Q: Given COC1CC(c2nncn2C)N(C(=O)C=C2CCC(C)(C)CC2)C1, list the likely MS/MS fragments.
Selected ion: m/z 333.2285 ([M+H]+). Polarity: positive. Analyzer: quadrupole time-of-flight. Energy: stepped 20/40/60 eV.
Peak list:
S >30%: 84.057; 151.113; 183.125; 333.229 | M 5-30%: 81.071; 100.077; 107.086; 123.118 | W <5%: 79.055; 81.035; 91.055; 109.102
Ion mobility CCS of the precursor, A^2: 190.3
